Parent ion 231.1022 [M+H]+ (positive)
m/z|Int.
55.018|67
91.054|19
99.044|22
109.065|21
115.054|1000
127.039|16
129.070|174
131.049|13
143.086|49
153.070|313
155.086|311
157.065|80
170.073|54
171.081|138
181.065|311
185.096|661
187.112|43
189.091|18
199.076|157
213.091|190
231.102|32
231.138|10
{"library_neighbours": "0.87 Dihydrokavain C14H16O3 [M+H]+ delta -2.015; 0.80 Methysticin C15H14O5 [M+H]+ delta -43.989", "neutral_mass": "230.0943", "candidate_formulas": "C6H16ClFN4O2 (+1.5 ppm), C11H15FO4 (-2.2 ppm), C5H16FN4O3P (+2.3 ppm), C14H14O3 (+2.7 ppm), C12H16F2S (+3.7 ppm); 7 CHNOPSFCl formulas within 5 ppm", "formula": "C14H14O3", "neutral_losses": "CH2O2 (formic acid (or H2O + CO)) to 185.096", "class": "Kavalactones", "np_class": "Shikimates and Phenylpropanoids > Styrylpyrones", "name": "Kawain", "smiles": "C1C(OC)=CC(=O)OC1C=Cc1ccccc1", "main_family": "Piperaceae", "instrument": "Orbitrap ID-X", "collision_energy": "20% (normalized)"}
